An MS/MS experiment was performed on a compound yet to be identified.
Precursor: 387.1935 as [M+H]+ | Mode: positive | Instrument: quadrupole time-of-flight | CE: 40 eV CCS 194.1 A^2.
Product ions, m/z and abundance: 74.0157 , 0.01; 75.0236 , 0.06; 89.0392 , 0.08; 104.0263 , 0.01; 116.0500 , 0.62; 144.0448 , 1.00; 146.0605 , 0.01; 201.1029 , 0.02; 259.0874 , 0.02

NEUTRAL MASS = 386.1855
PRECURSOR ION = C22H23N6O+
FRAGMENTS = 144.0448 C9H6NO+; 116.0500 C8H6N+; 89.0392 C7H5+
FORMULA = C22H22N6O
RDBE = 15
NAME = 4-({4-[3-(1H-1,2,3-triazol-1-yl)benzoyl]-1,4-diazepan-1-yl}methyl)benzonitrile
SMILES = N#Cc1ccc(CN2CCCN(C(=O)c3cccc(-n4ccnn4)c3)CC2)cc1
